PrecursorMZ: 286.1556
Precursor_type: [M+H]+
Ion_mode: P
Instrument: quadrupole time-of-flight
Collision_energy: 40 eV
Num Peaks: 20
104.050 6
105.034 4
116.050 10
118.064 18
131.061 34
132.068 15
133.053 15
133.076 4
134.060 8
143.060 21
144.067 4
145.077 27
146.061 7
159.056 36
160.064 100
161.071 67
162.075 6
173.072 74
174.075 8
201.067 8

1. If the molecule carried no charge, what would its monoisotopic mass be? 285.1477
2. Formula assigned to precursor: C16H20N3O2+
3. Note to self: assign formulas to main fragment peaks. 173.072 C10H9N2O+, 161.071 C9H9N2O+, 160.064 C9H8N2O+, 159.056 C9H7N2O+, 131.061 C8H7N2+
4. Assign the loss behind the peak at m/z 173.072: C6H11NO
5. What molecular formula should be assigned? C16H19N3O2
6. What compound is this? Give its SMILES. O=C(COc1ccc(-n2cccn2)cc1)NCC1CCC1
